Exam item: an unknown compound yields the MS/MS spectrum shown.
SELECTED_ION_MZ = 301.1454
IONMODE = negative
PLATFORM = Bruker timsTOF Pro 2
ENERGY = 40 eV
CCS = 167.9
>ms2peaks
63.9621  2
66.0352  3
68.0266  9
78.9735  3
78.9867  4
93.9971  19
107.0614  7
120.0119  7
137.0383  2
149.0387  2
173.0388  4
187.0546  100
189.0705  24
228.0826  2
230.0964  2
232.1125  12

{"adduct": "[M-H]-", "neutral_mass": "302.1525", "formula": "C11H22N6O2S", "rdbe": "4", "groups": "tertiary amine, sulfonamide, pyrrolidine", "smiles": "N1(CCNS(C)(=O)=O)CC(N(C)C)C(n2ccnn2)C1"}
